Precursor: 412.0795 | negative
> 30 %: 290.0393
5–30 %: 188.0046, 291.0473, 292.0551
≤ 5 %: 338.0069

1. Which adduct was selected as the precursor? [M-H]-
2. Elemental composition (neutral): C20H19N3O3S2
3. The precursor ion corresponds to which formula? C20H18N3O3S2-
4. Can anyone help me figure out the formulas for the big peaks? 292.0551 C16H10N3OS-, 290.0393 C16H8N3OS-
5. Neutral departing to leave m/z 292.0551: C4H8O2S
6. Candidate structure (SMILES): CC(C)(C)S(=O)(=O)c1cc2c(Nc3ccc4scnc4c3)ccnc2cc1O
7. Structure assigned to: 4-(benzo[d]thiazol-5-ylamino)-6-(tert-butylsulfonyl)quinolin-7-ol
8. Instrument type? Orbitrap ID-X
9. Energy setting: NCE 60
